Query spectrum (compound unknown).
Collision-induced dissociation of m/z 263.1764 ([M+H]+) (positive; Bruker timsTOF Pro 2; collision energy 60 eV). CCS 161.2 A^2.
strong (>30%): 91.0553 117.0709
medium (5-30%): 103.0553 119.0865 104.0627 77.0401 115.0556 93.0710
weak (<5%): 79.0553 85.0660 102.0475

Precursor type [M+H]+; M(neutral) = 263.1764 - 1.0073 = 262.1691 Da.
A 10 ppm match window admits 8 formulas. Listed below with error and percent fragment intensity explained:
C12H23FN2O3 -0.6 ppm, 10%
C15H22N2O2 +3.8 ppm, 100%
C8H19FN8O +9.7 ppm, 55%
The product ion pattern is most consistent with C15H22N2O2 (mass error +3.8 ppm, RDBE 6).
With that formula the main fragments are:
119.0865 C9H11+, loss of C6H12N2O2
117.0709 C9H9+, loss of C6H14N2O2
115.0556 C9H7+, loss of C6H16N2O2
104.0627 C8H8+, loss of C7H15N2O2
103.0553 C8H7+, loss of C7H16N2O2
93.0710 C7H9+, loss of C8H14N2O2
91.0553 C7H7+, loss of C8H16N2O2; benzyl/tropylium
79.0553 C6H7+, loss of C9H16N2O2
77.0401 C6H5+, loss of C9H18N2O2; phenyl
Fragment-to-structure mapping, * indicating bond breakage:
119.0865 *Cc1ccccc1CC
117.0709 *Cc1ccccc1CC
104.0627 *c1ccccc1CC
103.0553 *c1ccccc1CC
Pretty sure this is CCc1ccccc1CNC(=O)NC1CCOCC1 - formula checks out as C15H22N2O2.
